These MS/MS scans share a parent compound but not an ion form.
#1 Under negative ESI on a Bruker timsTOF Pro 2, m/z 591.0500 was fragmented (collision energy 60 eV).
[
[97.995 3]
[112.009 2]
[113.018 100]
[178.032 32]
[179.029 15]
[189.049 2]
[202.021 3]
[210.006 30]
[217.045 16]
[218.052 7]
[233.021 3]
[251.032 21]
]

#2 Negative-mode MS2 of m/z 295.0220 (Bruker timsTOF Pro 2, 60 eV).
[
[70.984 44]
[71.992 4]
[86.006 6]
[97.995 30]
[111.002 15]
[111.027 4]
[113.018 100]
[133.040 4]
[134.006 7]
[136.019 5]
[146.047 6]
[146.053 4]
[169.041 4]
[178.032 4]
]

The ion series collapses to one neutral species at 296.0286 from 591.0500 as [2M-H]-, 296.0293 from 295.0220 as [M-H]-.
{"formula": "C12H12N2O3S2", "fragments": "from the [2M-H]- precursor, 251.032 C11H11N2OS2-; 233.021 C11H9N2S2-; 113.018 C4H5N2S-", "smiles": "C(NC(=O)c1cc(C)sc1C)c1nc(C(=O)O)cs1", "name": "2-{[(2,5-dimethylthiophen-3-yl)formamido]methyl}-1,3-thiazole-4-carboxylic acid"}
